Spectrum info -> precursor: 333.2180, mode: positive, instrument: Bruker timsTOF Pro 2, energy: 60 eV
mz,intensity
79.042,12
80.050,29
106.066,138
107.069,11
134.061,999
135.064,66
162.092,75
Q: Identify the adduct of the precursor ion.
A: [M+H]+
Q: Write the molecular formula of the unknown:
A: C19H28N2O3
Q: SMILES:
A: CCC(OC1CCCC1)C(=O)NC1CCCOC1c1ccncc1
